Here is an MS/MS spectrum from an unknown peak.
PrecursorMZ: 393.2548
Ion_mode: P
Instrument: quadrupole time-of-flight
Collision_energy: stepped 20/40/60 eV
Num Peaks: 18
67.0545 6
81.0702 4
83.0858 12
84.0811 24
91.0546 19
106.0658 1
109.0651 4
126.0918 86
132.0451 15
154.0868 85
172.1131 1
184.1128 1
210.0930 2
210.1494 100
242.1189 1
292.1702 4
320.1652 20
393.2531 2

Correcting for [M+H]+, the parent compound comes out at 393.2548 - 1.0073 = 392.2475 Da.
My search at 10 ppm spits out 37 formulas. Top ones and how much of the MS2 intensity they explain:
C22H33FN2O3 0.0 ppm, 94%
C16H34FN6O2P +2.6 ppm, 99%
C25H32N2O2 +2.9 ppm, 99%
C15H30F2N8O2 +3.9 ppm, 95%
Coverage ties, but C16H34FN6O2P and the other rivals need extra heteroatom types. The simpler C25H32N2O2 is right (+2.9 ppm; RDBE 11).
Explained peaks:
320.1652 C21H22NO2+, loss of C4H11N
210.1494 C12H20NO2+, loss of C13H13N
154.0868 C8H12NO2+, loss of C17H21N
132.0451 C8H6NO+, loss of C17H27NO
126.0918 C7H12NO+, loss of C18H21NO
91.0546 C7H7+, loss of C18H26N2O2; benzyl/tropylium
84.0811 C5H10N+, loss of C20H23NO2
83.0858 C6H11+, loss of C19H22N2O2
67.0545 C5H7+, loss of C20H26N2O2
Fragments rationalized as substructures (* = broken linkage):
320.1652 *C(=O)CC1(C(=O)Nc2ccccc2Cc2ccccc2)CCCC1
210.1494 *C(=O)C1(CC(=O)NC(C)(C)C)CCCC1
132.0451 *Cc1ccccc1NC(*)=O
91.0546 *Cc1ccccc1
Note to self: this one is CC(C)(C)NC(=O)CC1(C(=O)Nc2ccccc2Cc2ccccc2)CCCC1, C25H32N2O2.
